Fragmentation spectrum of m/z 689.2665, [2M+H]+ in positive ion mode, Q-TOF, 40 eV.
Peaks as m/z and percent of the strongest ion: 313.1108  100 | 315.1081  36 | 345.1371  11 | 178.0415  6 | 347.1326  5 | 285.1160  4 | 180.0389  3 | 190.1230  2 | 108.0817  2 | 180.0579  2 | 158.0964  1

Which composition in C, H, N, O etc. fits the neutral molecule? C19H21ClN2O2
In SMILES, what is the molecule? COCc1cccc(NC2CCCN(c3ccccc3Cl)C2=O)c1
